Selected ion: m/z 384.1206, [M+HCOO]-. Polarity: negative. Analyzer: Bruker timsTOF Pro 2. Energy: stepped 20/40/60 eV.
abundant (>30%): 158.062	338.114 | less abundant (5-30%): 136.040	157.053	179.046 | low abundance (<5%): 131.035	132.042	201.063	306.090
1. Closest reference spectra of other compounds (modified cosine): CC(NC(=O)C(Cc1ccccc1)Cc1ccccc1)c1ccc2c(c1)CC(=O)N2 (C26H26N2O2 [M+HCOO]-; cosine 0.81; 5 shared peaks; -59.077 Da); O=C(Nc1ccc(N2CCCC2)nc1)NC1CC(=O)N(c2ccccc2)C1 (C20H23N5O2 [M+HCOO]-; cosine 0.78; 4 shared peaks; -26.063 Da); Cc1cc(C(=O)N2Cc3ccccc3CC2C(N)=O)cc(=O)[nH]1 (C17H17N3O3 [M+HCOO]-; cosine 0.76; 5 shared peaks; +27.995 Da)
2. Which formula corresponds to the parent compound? C18H17N3O4
3. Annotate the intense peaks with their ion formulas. 338.114 C18H16N3O4-, 306.090 C17H12N3O3-, 179.046 C8H7N2O3-, 158.062 C10H8NO-, 157.053 C10H7NO-, 136.040 C7H6NO2-
4. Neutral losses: CH2O2 (formic acid from the adduct) to 338.114
5. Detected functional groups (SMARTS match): amide; lactam; nitro; benzene ring
6. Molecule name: 2-methyl-4-nitro-N-[1-(2-oxo-2,3-dihydro-1H-indol-5-yl)ethyl]benzamide
7. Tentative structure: Cc1cc([N+](=O)[O-])ccc1C(=O)NC(C)c1ccc2c(c1)CC(=O)N2
